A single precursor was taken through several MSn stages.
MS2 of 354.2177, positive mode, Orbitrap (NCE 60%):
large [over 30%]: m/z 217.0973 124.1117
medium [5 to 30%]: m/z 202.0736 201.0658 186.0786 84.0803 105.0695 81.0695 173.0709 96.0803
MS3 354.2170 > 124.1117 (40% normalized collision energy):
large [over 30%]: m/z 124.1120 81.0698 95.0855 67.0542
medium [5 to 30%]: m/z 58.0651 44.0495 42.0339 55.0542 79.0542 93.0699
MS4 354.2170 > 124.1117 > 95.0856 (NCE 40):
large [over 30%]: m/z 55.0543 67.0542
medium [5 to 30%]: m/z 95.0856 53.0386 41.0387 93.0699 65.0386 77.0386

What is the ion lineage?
C21H28N3O2+ -(C13H14N2O2)-> C8H14N+ -(CH3N)-> C7H11+
adduct	[M+H]+
formula	C21H27N3O2
smiles	COc1cc2nccc(N3CC(N4CC5CCCC5C4)C3)c2cc1OC
